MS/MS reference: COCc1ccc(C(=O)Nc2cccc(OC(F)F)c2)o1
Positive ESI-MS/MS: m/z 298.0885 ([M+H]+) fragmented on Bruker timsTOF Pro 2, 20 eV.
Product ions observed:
Dominant [> 30 %]: m/z 298.0889 / 278.0828 / 266.0624 / 238.0677 / 202.0866
Intermediate [5–30 %]: m/z 258.0762 / 250.0875 / 248.0515 / 230.0816 / 216.0659 / 212.0712 / 200.0707 / 188.0704 / 172.0763 / 139.0398 / 127.0197
CCS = 167.8
